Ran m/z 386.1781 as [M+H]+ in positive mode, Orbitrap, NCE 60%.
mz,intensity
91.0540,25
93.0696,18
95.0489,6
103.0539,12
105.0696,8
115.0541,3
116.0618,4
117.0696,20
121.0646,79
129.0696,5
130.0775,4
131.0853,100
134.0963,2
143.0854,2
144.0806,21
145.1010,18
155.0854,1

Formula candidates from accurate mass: C22H27NO3S (-0.9 ppm), C14H29ClFN5O2S (-1.6 ppm), C15H33ClN3O2PS (-3.0 ppm), C19H28FNO4S (-3.9 ppm), C13H26F2N5O4P (+4.6 ppm); 36 CHNOPSFCl formulas within 5 ppm. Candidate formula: C22H27NO3S. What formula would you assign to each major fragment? 145.1010 C11H13+; 144.0806 C10H10N+; 131.0853 C10H11+; 117.0696 C9H9+; 105.0696 C8H9+; 103.0539 C8H7+; 93.0696 C7H9+; 91.0540 C7H7+. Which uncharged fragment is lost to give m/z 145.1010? C11H15NO3S. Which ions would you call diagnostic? 91.0540 = benzyl/tropylium. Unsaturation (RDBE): 10. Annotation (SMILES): CCS(=O)(=O)c1ccc(C(C)NC(=O)C2(c3cccc(C)c3)CCC2)cc1.
